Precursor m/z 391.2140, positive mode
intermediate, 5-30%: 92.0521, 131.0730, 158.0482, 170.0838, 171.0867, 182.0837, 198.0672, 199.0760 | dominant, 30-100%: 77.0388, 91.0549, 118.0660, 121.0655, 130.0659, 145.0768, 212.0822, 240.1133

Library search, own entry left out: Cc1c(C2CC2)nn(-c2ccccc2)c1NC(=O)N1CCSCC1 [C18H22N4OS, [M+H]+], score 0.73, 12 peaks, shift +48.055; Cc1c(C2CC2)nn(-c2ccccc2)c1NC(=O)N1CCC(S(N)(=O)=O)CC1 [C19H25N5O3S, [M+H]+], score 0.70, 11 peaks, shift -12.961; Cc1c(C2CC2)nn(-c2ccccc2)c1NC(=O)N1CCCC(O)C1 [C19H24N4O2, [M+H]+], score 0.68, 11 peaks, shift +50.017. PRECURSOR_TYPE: [M+H]+. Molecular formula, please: C23H26N4O2. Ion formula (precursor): C23H27N4O2+. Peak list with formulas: 240.1133 C14H14N3O+; 212.0822 C12H10N3O+; 145.0768 C9H9N2+; 130.0659 C9H8N+; 121.0655 C8H9O+; 118.0660 C8H8N+; 91.0549 C7H7+; 77.0388 C6H5+. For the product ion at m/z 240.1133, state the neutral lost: C9H13NO. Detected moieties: methoxy; urea; benzene ring; pyrazole. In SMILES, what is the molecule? COc1cccc(CN(C)C(=O)Nc2c(C)c(C3CC3)nn2-c2ccccc2)c1. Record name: 3-(3-cyclopropyl-4-methyl-1-phenyl-1H-pyrazol-5-yl)-1-[(3-methoxyphenyl)methyl]-1-methylurea. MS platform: Bruker timsTOF Pro 2. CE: 60 eV. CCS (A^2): 195.5.
